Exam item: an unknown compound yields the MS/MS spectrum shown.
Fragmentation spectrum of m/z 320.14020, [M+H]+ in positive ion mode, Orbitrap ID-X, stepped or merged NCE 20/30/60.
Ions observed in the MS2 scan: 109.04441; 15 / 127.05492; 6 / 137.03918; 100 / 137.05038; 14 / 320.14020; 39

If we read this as [M+H]+, the neutral should be 320.14020 - 1.0073 = 319.1329 Da.
Of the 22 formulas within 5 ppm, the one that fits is C16H18FN3O3 (-0.9 ppm, RDBE 9).
Going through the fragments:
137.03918 C8H6FO+, loss of C8H13N3O2
109.04441 C7H6F+, loss of C9H13N3O3; fluorobenzyl
For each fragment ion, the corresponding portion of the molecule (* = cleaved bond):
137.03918 *C(=O)c1ccc(C)c(F)c1
109.04441 *c1ccc(C)c(F)c1
Which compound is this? 3-[1-(3-fluoro-4-methylbenzoyl)piperidin-4-yl]imidazolidine-2,4-dione, C16H18FN3O3, SMILES Cc1ccc(C(=O)N2CCC(N3C(=O)CNC3=O)CC2)cc1F.
